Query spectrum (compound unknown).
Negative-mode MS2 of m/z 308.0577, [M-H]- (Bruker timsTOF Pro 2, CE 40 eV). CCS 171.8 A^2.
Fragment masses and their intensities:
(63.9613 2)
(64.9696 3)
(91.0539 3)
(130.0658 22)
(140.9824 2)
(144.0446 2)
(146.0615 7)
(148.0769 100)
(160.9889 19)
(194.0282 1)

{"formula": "C12H14F3NO3S", "smiles": "O=S(=O)(CCC(F)(F)F)NC1c2ccccc2CC1O", "name": "3,3,3-trifluoro-N-[(1S,2R)-2-hydroxy-2,3-dihydro-1H-inden-1-yl]propane-1-sulfonamide"}
